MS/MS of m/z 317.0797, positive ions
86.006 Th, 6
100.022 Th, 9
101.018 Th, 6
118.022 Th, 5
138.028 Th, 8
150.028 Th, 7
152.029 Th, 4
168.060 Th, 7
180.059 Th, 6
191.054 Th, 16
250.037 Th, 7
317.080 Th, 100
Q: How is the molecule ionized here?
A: [M+H]+
Q: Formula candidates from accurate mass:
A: C11H11F3N6S (+2.0 ppm), C9H17FN2O7S (-5.1 ppm), C7H18Cl2N8S (-8.8 ppm), C15H12N2O6 (+9.1 ppm); 73 CHNOPSFCl formulas within 10 ppm
Q: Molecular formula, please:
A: C11H11F3N6S
Q: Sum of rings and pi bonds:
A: 8
Q: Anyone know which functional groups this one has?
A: trifluoromethyl
Q: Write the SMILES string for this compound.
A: FC(F)(F)c1nnc2n1CCN(c1nc(C3CC3)ns1)C2
Q: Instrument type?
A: Bruker timsTOF Pro 2
Q: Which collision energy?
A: 20/40/60 eV combined
Q: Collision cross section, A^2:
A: 165.3
